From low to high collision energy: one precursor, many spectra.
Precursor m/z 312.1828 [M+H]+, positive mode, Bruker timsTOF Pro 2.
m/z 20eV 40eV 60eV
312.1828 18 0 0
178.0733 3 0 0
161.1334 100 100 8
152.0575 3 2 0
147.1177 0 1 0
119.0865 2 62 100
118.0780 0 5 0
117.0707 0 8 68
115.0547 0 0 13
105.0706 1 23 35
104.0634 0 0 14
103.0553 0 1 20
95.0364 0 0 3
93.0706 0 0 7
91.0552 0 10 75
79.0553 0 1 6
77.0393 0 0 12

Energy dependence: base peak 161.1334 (C12H17+) at low CE -> 119.0865 (C9H11+) at high CE.
Top-ranked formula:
C17H21N5O
Write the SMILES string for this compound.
CC(C)Cc1ccc(C(C)NC(=O)Cn2cnnc2C#N)cc1
